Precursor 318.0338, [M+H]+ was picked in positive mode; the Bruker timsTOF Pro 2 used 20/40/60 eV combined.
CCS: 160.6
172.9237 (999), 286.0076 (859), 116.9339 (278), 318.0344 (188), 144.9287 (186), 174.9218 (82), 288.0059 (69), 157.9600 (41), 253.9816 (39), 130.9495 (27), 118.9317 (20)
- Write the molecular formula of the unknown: C12H16BrNO4
- Interpreted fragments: 286.0076 C11H13BrNO3+, 172.9237 C5H2BrO2+, 157.9600 C5H5BrN+, 144.9287 C4H2BrO+, 116.9339 C3H2Br+
- What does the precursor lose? CH4O (methanol) to 286.0076
- Moieties: amide, methoxy, pyrrolidine, furan, aryl bromide
- Structure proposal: COCC1CC(OC)CN1C(=O)c1coc(Br)c1
